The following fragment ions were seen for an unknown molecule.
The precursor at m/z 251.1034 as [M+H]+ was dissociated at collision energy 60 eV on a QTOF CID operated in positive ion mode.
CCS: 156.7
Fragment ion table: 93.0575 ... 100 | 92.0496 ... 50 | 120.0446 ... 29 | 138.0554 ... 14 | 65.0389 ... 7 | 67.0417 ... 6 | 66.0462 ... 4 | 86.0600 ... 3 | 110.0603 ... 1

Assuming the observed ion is [M+H]+, M is 251.1034 - 1.0073 = 250.0961 Da.
The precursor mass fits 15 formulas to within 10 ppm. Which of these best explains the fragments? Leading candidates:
C13H10N6 -2.3 ppm, 94%
C12H14N2O4 +3.1 ppm, 100%
C10H16F2N2OS +3.9 ppm, 80%
C10H11FN6O -6.9 ppm, 100%
C12H15ClN4 -9.6 ppm, 94%
Tie-break: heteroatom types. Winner C12H14N2O4 (+3.1 ppm, RDBE 7); runner-up C10H11FN6O needs more element kinds.
Assigned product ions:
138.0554 C7H8NO2+, loss of C5H7NO2
120.0446 C7H6NO+, loss of C5H9NO3
93.0575 C6H7N+, loss of C6H8NO4
92.0496 C6H6N+, loss of C6H9NO4
86.0600 C4H8NO+, loss of C8H7NO3
67.0417 C4H5N+, loss of C8H10NO4
Structural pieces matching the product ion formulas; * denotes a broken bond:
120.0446 *C(=O)Cc1cccnc1
93.0575 *Cc1cccnc1
92.0496 *Cc1cccnc1
86.0600 *C1COCCN1*
Solution: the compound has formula C12H14N2O4 and SMILES O=C(O)C1COCCN1C(=O)Cc1cccnc1.
Stereochemistry: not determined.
